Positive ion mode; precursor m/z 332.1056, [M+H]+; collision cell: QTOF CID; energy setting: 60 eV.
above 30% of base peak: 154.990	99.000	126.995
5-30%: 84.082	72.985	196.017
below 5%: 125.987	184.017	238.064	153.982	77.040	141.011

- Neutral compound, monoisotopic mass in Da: 331.0975
- What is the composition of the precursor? C18H19ClNO3+
- Can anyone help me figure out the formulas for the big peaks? 196.017 C9H7ClNO2+; 154.990 C7H4ClO2+; 126.995 C6H4ClO+; 99.000 C5H4Cl+; 84.082 C5H10N+
- Note: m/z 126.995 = C6H4ClO+
- Neutral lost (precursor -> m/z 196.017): C9H12O
- Any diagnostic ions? 84.082 = tetrahydropyridinium (piperidine type)
- State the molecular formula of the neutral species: C18H18ClNO3
- Calculate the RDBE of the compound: 10
- Groups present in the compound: amide; phenol; benzene ring; piperidine; aryl chloride
- Canonical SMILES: O=C(c1cc(Cl)ccc1O)N1CCC(Oc2ccccc2)CC1
